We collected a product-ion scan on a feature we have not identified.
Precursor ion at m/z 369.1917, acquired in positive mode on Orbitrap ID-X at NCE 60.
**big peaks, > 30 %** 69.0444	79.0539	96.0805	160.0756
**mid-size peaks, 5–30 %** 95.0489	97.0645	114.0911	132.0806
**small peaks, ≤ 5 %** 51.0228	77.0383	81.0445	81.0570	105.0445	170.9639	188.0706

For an [M+H]+ ion, the uncharged species has mass 369.1917 - 1.0073 = 368.1844 Da.
30 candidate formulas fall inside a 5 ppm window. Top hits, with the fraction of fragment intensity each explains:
C20H24N4O3 -1.1 ppm, 100%
C15H25ClN8O +1.2 ppm, 100%
C14H25N8O2P +1.7 ppm, 100%
C13H24N10OS -3.0 ppm, 100%
Coverage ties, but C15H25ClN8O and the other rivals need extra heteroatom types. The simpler C20H24N4O3 is right (-1.1 ppm; RDBE 11).
Given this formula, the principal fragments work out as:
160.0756 C10H10NO+, loss of C10H15N3O2
114.0911 C6H12NO+, loss of C14H13N3O2
96.0805 C6H10N+, loss of C14H15N3O3
79.0539 C6H7+, loss of C14H18N4O3
69.0444 C3H5N2+, loss of C17H20N2O3
Pieces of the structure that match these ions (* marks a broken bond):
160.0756 *Cc1ccc2c(c1)CCC(=O)N2
114.0911 *CC1CC(O)C(N*)C1
69.0444 *n1cccn1
Conclusion: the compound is O=C1CCc2cc(CC(=O)NC3CC(Cn4cccn4)CC3O)ccc2N1, formula C20H24N4O3.
